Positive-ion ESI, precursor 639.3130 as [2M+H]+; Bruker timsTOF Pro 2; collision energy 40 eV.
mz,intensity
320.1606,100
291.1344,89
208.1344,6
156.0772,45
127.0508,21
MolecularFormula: C16H21N3O4. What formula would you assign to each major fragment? 320.1606 C16H22N3O4+, 291.1344 C15H19N2O4+, 156.0772 C6H10N3O2+. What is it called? N-{2-[(2,2-dimethyl-2,3-dihydro-1-benzofuran-7-yl)oxy]ethyl}-2-oxoimidazolidine-4-carboxamide. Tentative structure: CC1(C)Cc2cccc(OCCNC(=O)C3CNC(=O)N3)c2O1.
